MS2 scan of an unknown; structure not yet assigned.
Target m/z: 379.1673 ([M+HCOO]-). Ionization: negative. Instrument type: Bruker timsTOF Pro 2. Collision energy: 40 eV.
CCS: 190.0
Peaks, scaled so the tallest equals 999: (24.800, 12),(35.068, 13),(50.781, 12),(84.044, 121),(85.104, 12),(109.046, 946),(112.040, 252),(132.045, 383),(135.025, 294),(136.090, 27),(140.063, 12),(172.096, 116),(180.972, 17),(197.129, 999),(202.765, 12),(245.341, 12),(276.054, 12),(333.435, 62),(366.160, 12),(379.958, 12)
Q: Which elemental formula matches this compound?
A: C18H23FN2O3
Q: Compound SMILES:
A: NC(=O)C1CCOC1C1CCN(C(=O)Cc2ccccc2F)CC1
